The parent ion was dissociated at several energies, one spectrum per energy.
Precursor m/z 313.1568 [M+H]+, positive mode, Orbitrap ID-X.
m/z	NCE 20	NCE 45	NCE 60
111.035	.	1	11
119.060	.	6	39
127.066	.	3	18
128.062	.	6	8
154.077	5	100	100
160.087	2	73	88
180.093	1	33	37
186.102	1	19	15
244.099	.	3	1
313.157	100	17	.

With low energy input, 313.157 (C16H18FN6+) is the prominent product ion; with high energy input, 154.077 (C7H9FN3+) is.
Formula	C16H17FN6
Smiles	c12ccccc1nc(N1CCN(c3ncnc(C)c3F)CC1)[nH]2
